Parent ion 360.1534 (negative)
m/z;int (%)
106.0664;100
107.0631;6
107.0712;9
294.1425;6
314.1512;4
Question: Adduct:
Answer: [M+HCOO]-
Question: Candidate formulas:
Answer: C12H27ClFN3OS (+1.5 ppm), C15H20F3N3O (-2.1 ppm), C12H22ClN7O (-7.1 ppm), C9H25N5O5S (-7.8 ppm), C17H27Cl2N (+10.0 ppm); 31 CHNOPSFCl formulas within 10 ppm
Question: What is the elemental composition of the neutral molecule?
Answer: C15H20F3N3O
Question: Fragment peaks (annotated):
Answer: 314.1512 C15H19F3N3O-; 294.1425 C15H18F2N3O-; 106.0664 C7H8N-
Question: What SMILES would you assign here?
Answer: CC(C(=O)NC1CCN(CC(F)(F)F)CC1)c1cccnc1
Question: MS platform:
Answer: Bruker timsTOF Pro 2
Question: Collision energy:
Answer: 40 eV
Question: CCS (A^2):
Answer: 181.8
